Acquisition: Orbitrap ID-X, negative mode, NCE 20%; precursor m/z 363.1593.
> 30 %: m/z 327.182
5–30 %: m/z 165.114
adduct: [M+Cl]-
candidate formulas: C18H24N4O2 (-0.1 ppm), C10H28N6O4S (+1.9 ppm), C11H24N10S (-2.2 ppm), C12H30Cl2N6 (-3.1 ppm), C17H28O6 (+4.0 ppm); 16 CHNOPSFCl formulas within 5 ppm
formula: C18H24N4O2
precursor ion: C18H24ClN4O2-
fragments: 327.182 C18H23N4O2-
groups: amide, methoxy, benzene ring, piperidine
smiles: c1(OC)ccc(CCC(=O)N2CCCC(c3n[nH]c(C)n3)C2)cc1
name: 3-(4-METHOXYPHENYL)-1-[3-(5-METHYL-4H-1,2,4-TRIAZOL-3-YL)PIPERIDIN-1-YL]PROPAN-1-ONE
